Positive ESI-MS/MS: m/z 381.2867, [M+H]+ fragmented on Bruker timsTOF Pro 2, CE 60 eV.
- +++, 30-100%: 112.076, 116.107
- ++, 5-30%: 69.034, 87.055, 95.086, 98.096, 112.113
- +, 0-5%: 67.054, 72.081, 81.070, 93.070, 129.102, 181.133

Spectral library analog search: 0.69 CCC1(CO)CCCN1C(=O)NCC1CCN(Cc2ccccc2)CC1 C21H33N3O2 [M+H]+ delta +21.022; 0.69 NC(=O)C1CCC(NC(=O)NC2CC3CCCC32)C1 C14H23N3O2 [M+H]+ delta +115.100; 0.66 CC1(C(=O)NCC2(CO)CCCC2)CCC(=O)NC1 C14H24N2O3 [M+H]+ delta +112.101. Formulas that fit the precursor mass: C20H36N4O3 (+1.8 ppm), C19H41ClN2O3 (-3.0 ppm), C20H39ClF2N2 (+6.4 ppm), C20H41FO3S (+8.9 ppm); 20 CHNOPSFCl formulas within 10 ppm. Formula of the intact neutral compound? C20H36N4O3. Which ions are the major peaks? 116.107 C6H14NO+; 112.113 C7H14N+; 112.076 C6H10NO+; 98.096 C6H12N+; 95.086 C7H11+; 87.055 C3H7N2O+; 69.034 C4H5O+; 67.054 C5H7+. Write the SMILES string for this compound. CC1(C)CN(C2(CNC(=O)NCCNC(=O)C3CC3)CCCCC2)CCO1.
